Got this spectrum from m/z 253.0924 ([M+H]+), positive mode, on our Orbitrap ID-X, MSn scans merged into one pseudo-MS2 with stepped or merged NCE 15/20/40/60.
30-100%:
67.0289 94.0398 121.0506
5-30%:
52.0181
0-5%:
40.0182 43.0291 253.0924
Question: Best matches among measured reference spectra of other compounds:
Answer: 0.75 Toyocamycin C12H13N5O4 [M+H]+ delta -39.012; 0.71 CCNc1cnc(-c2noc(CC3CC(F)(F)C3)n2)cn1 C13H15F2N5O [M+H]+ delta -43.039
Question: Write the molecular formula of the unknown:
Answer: C10H12N4O4
Question: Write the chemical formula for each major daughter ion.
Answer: 121.0506 C5H5N4+
Question: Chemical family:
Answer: Nucleosides, nucleotides, and analogues / Purine nucleosides
Question: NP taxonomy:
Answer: Carbohydrates; Nucleosides
Question: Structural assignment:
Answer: OCC1OC(n2cnc3cncnc32)C(O)C1O
Question: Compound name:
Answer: Nebularine
Question: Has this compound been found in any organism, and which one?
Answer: Phellinus igniarius, Streptomyces yokosukanensis, Streptomyces sparsogenes
